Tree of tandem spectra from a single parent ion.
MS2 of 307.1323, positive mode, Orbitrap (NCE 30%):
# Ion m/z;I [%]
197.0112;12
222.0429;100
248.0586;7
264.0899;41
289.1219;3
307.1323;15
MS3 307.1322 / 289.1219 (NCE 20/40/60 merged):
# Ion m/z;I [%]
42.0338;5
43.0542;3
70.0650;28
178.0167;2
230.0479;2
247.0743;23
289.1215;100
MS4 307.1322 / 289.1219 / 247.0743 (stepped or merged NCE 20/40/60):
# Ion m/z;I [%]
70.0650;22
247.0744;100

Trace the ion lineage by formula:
C15H20ClN4O+, minus H2O gives C15H18ClN4+, minus C3H6 gives C12H12ClN4+
adduct	[M+H]+
formula	C15H19ClN4O
smiles	N1(C(=O)c2cn3cc(Cl)ccc3n2)CCN(CCC)CC1
name	1-{6-CHLOROIMIDAZO[1,2-A]PYRIDINE-2-CARBONYL}-4-PROPYLPIPERAZINE
